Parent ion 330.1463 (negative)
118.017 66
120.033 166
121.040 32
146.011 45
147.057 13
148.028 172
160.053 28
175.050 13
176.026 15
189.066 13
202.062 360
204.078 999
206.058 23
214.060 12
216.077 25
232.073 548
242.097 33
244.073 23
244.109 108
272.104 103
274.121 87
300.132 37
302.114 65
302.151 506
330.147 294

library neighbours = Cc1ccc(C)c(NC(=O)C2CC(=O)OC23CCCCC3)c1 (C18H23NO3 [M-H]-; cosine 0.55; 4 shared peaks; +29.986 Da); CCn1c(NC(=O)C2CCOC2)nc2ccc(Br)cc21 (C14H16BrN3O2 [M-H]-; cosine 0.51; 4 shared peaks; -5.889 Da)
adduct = [M-H]-
neutral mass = 331.1532
formula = C17H21N3O4
precursor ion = C17H20N3O4-
fragments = 302.151 C16H20N3O3-, 272.104 C14H14N3O3-, 244.109 C13H14N3O2-, 232.073 C11H10N3O3-, 204.078 C10H10N3O2-, 202.062 C10H8N3O2-, 148.028 C7H4N2O2-, 120.033 C6H4N2O-
smiles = COC1CC(N(C)C(=O)c2cnc3c(c2)NC(=O)CO3)C12CCC2
instrument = Bruker timsTOF Pro 2
collision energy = 40 eV
ccs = 186.3
